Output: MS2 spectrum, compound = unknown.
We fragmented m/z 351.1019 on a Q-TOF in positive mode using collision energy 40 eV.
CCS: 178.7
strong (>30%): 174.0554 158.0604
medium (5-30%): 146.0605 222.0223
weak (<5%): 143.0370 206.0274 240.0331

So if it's [M+H]+, the molecule itself is 351.1019 - 1.0073 = 350.0946 Da.
Of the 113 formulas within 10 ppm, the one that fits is C16H18N2O5S (+2.8 ppm, RDBE 9).
Assigned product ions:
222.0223 C10H8NO3S+, loss of C6H11NO2
206.0274 C10H8NO2S+, loss of C6H11NO3
158.0604 C10H8NO+, loss of C6H11NO4S
146.0605 C9H8NO+, loss of C7H11NO4S
Conclusion: 1-[(5-methoxyquinolin-8-yl)sulfonyl]piperidine-4-carboxylic acid, C16H18N2O5S, COc1ccc(S(=O)(=O)N2CCC(C(=O)O)CC2)c2ncccc12.
